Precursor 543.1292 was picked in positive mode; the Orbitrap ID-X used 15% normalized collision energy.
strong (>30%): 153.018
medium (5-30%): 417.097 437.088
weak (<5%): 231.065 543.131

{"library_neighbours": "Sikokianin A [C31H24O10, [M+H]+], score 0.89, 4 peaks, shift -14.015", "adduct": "[M+H]+", "neutral_mass": "542.1213", "candidate_formulas": "C23H27F5O5S2 (-0.2 ppm), C26H27ClN4O3S2 (+1.1 ppm), C30H22O10 (+1.2 ppm), C32H19FN4O2S (+1.2 ppm), C21H33Cl2F4O3PS (+3.3 ppm); 340 CHNOPSFCl formulas within 5 ppm", "formula": "C30H22O10", "fragments": "437.088 C23H17O9+; 417.097 C24H17O7+; 153.018 C7H5O4+", "np_class": "Shikimates and Phenylpropanoids; Flavonoids; Flavanones", "smiles": "O=C1c2c(O)cc(O)cc2OC(c2ccc(O)cc2)C1C1C(=O)c2c(O)cc(O)cc2OC1c1ccc(O)cc1"}
